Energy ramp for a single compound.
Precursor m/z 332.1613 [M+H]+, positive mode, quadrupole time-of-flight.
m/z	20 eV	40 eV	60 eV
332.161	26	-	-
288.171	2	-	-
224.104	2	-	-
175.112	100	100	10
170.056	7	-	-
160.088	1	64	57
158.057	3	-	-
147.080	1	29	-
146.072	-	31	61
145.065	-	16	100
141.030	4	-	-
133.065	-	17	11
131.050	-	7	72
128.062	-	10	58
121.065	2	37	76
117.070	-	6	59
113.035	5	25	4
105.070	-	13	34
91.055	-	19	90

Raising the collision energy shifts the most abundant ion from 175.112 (C12H15O+) to 145.065 (C10H9O+).
{"fragments": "175.112 C12H15O+, 147.080 C10H11O+, 145.065 C10H9O+, 133.065 C9H9O+, 131.050 C9H7O+, 128.062 C10H8+, 121.065 C8H9O+, 117.070 C9H9+", "formula": "C17H21N3O4", "name": "3-{2-[2-(3-methoxyphenyl)-4-methylpyrrolidin-1-yl]-2-oxoethyl}-5-methyl-2,3-dihydro-1,3,4-oxadiazol-2-one", "smiles": "COc1cccc(C2CC(C)CN2C(=O)Cn2nc(C)oc2=O)c1"}
